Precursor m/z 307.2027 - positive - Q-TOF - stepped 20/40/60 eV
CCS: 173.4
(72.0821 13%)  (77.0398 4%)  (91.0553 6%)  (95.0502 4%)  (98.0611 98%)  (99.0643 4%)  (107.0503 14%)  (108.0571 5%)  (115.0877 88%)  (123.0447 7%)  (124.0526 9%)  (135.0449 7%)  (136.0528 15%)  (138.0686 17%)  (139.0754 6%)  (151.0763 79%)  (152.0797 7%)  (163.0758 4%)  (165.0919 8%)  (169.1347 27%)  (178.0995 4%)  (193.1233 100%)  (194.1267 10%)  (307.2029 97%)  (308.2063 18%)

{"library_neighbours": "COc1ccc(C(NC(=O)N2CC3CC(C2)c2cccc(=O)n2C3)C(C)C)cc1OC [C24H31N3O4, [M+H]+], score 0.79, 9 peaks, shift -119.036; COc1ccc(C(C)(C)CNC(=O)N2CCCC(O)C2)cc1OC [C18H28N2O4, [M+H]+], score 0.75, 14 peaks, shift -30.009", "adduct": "[M+H]+", "formula": "C17H26N2O3", "precursor_ion": "C17H27N2O3+", "smiles": "COc1ccc(C(C)(C)CNC(=O)N2CCCC2)cc1OC", "name": "N-[2-(3,4-dimethoxyphenyl)-2-methylpropyl]pyrrolidine-1-carboxamide"}
